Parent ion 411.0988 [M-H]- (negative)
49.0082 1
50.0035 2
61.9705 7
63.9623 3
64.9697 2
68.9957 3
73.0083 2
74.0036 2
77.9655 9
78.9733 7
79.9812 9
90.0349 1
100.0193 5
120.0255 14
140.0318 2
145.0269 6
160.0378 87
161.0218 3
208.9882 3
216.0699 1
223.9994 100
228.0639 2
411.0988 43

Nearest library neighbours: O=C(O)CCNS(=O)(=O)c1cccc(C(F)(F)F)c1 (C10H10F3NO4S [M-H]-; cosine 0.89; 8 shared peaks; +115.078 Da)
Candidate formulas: C15H23F6O2PS (0.0 ppm), C19H19F3N2O3S (-1.9 ppm), C20H20F3O4P (+2.3 ppm); 123 CHNOPSFCl formulas within 5 ppm
Write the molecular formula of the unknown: C19H19F3N2O3S
Major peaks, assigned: 223.9994 C7H5F3NO2S-; 79.9812 H2NO2S-; 77.9655 NO2S-
How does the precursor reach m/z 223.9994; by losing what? C12H13NO
Which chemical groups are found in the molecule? lactam; sulfonamide; benzene ring; trifluoromethyl
Molecular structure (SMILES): C1C(=O)N(c2ccc(C)cc2)CC1CNS(=O)(=O)c1cccc(C(F)(F)F)c1
Instrument: Orbitrap ID-X, MSn scans merged into one pseudo-MS2
Collision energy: NCE 20/40/45/60 merged
